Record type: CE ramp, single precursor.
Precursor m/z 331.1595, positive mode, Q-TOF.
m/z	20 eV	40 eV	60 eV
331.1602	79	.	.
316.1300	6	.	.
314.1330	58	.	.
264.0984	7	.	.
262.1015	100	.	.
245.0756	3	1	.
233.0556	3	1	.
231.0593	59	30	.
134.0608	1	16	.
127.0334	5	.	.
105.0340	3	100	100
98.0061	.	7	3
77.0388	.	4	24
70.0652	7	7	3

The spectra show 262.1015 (C13H16N3OS+) as the strongest signal at low energy, with 105.0340 (C7H5O+) taking its place at high energy.
Question: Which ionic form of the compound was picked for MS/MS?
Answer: [M+H]+
Question: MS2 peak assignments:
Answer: 314.1330 C17H20N3OS+, 262.1015 C13H16N3OS+, 231.0593 C12H11N2OS+, 134.0608 C8H8NO+, 105.0340 C7H5O+, 77.0388 C6H5+
Question: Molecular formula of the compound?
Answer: C17H22N4OS
Question: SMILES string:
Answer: CN(Cc1csc(CNC(=O)c2ccccc2)n1)C1CC(N)C1
